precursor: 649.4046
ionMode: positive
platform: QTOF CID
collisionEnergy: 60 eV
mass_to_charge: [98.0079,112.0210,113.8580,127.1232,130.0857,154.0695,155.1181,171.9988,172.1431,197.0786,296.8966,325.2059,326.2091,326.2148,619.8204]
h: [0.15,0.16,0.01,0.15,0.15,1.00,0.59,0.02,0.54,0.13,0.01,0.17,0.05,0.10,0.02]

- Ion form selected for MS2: [2M+H]+
- From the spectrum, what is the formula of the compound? C16H28N4OS
- Major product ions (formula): 325.2059 C16H29N4OS+; 172.1431 C8H18N3O+; 155.1181 C8H15N2O+; 154.0695 C8H12NS+; 127.1232 C7H15N2+; 112.0210 C5H6NS+
- Double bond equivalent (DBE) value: 5
- SMILES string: n1cc(CNC(=O)N2CCC(CN(C)C)C2)sc1CC(C)C
